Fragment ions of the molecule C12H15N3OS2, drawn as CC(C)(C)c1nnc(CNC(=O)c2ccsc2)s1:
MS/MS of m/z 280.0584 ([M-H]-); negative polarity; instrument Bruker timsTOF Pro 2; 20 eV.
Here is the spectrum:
196.9845 999
280.0589 880
138.0013 183
169.9738 81
112.9812 29
116.0538 26
126.0013 22
CCS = 170.5
